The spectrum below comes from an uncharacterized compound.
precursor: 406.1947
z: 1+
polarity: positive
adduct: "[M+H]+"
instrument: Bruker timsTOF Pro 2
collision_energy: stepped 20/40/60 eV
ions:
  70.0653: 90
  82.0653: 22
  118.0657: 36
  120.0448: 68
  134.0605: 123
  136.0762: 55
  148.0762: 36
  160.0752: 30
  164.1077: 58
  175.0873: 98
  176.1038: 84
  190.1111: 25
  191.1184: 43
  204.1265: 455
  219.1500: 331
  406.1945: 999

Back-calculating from [M+H]+, 406.1947 - 1.0073 yields a neutral mass of 405.1874 Da.
Taking C21H25F2N3O3 from the 103 candidates at 10 ppm (+2.5 ppm error, RDBE 10).
What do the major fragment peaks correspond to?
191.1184 C11H15N2O+, loss of C10H11F2NO2
160.0752 C10H10NO+, loss of C11H16F2N2O2
148.0762 C9H10NO+, loss of C12H16F2N2O2
136.0762 C8H10NO+, loss of C13H16F2N2O2
134.0605 C8H8NO+, loss of C13H18F2N2O2
120.0448 C7H6NO+, loss of C14H20F2N2O2
118.0657 C8H8N+, loss of C13H18F2N2O3
70.0653 C4H8N+, loss of C17H18F2N2O3
Compound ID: N-[4-(difluoromethoxy)phenyl]-2-[4-(2-ethoxyphenyl)piperazin-1-yl]acetamide; molecular formula C21H25F2N3O3; SMILES CCOc1ccccc1N1CCN(CC(=O)Nc2ccc(OC(F)F)cc2)CC1
